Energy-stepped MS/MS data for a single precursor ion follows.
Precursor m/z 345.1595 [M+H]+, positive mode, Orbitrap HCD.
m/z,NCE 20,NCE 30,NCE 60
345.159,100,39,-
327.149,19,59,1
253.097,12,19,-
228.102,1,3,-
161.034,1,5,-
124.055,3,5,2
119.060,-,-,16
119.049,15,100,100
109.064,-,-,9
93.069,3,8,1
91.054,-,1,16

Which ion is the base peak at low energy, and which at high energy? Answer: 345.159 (C22H21N2O2+) and 119.049 (C8H7O+), respectively.
Question: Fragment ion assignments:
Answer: 327.149 C22H19N2O+, 253.097 C15H13N2O2+, 119.060 C7H7N2+, 119.049 C8H7O+, 91.054 C7H7+
Question: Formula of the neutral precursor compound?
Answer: C22H20N2O2
Question: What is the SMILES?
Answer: Cc1ccc(C(=O)Nc2cccc(NC(=O)c3ccc(C)cc3)c2)cc1
